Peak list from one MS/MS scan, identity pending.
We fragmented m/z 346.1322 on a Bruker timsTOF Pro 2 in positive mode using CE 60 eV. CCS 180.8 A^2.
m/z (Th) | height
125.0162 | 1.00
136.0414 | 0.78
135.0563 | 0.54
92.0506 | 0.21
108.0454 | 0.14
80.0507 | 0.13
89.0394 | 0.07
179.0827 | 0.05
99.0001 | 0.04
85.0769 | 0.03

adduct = [M+H]+
neutral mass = 345.1244
precursor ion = C18H21ClN3O2+
fragments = 125.0162 C7H6Cl+; 108.0454 C6H6NO+; 92.0506 C6H6N+; 89.0394 C7H5+; 80.0507 C5H6N+
diagnostic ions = 125.0162 = chlorobenzyl
formula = C18H20ClN3O2
rdbe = 10
groups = amide; tertiary amine; benzene ring; pyridine; piperazine; aryl chloride
smiles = C1CN(C(=O)c2c[nH]c(C)cc2=O)CCN1Cc1cccc(Cl)c1
